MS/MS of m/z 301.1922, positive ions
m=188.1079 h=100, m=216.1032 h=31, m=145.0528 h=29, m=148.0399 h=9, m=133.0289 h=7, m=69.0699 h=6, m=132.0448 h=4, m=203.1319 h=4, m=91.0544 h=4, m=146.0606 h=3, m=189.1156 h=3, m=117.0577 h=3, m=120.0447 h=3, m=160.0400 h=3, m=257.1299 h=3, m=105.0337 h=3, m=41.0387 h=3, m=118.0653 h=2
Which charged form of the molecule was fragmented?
[M+H]+
Which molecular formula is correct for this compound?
C18H24N2O2
Which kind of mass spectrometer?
Orbitrap ID-X
Which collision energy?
60% (normalized)
